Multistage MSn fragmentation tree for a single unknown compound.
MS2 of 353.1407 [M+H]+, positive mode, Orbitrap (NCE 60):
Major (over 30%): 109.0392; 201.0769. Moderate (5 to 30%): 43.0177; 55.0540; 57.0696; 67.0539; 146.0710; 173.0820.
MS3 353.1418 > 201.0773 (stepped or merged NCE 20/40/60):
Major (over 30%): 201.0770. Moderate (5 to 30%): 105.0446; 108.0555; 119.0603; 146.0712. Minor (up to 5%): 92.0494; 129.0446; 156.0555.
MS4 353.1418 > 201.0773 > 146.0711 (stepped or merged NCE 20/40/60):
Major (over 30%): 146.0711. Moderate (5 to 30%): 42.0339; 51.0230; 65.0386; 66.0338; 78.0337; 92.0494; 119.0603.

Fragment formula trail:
C16H19F2N4O3+ -(C6H10F2O2)-> C10H9N4O+ -(C2HNO)-> C8H8N3+
- What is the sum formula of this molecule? C16H18F2N4O3
- Identity: N-[6-(difluoromethoxy)pyridin-3-yl]-5-methyl-1-(oxan-4-yl)-1H-pyrazole-4-carboxamide
- Give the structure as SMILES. Cc1c(C(=O)Nc2ccc(OC(F)F)nc2)cnn1C1CCOCC1
